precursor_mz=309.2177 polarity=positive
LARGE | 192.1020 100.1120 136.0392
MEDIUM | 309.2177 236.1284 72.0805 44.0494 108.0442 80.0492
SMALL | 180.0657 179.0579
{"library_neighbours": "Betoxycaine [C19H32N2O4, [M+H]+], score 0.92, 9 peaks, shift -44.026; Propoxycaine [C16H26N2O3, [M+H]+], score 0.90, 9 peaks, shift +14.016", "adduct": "[M+H]+", "formula": "C17H28N2O3", "precursor_ion": "C17H29N2O3+", "smiles": "CCCCOc1cc(C(=O)OCCN(CC)CC)ccc1N", "name": "Oxybuprocaine", "instrument": "Orbitrap ID-X", "collision_energy": "stepped or merged NCE 20/30/60"}
